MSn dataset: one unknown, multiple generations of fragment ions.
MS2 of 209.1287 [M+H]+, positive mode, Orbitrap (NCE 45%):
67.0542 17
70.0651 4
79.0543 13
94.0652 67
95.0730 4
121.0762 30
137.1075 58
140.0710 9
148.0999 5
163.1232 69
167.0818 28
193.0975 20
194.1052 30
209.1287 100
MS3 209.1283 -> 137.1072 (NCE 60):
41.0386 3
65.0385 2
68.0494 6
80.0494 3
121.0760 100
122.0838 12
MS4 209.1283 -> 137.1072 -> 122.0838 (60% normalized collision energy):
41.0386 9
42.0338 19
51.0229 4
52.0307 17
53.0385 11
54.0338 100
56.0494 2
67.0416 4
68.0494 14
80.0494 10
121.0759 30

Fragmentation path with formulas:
C11H17N2O2+ -(C3H4O2)-> C8H13N2+ -(CH3)-> C7H10N2+
1. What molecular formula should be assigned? C11H16N2O2
2. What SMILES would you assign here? CC(C)c1nc2c([nH]1)CC(C(=O)O)CC2
